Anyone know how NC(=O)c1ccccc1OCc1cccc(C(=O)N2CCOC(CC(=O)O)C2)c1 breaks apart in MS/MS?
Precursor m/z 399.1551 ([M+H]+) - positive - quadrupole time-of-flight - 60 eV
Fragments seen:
strong (>30%): 91.054 119.050
medium (5-30%): 90.048 97.052 98.061 107.050 122.033 127.056 135.047 136.050 143.058 145.065
